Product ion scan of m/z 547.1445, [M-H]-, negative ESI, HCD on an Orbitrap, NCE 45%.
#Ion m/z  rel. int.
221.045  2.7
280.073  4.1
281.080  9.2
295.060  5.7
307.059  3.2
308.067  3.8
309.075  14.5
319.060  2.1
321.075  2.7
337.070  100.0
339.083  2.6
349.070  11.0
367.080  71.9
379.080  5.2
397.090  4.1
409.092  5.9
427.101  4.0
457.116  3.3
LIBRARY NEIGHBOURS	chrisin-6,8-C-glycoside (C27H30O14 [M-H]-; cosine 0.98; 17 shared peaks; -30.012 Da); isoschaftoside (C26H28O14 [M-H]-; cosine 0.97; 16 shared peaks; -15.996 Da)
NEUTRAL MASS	548.1530
CANDIDATE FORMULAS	C21H28ClF2N6O5P (+0.4 ppm), C26H28O13 (-2.2 ppm), C33H25ClF4O (-2.2 ppm), C21H19F3N10O5 (+4.7 ppm); 336 CHNOPSFCl formulas within 5 ppm
FORMULA	C26H28O13
FRAGMENTS	367.080 C20H15O7-; 349.070 C20H13O6-; 337.070 C19H13O6-; 309.075 C18H13O5-; 281.080 C17H13O4-
SMILES	c1c(-c2ccccc2)oc2c(C3OCC(O)C(O)C3O)c(O)c(C3OC(CO)C(O)C(O)C3O)c(O)c2c1=O
NAME	Chrysin 6-C-glucoside 8-C-arabinoside
MAIN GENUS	Scutellaria
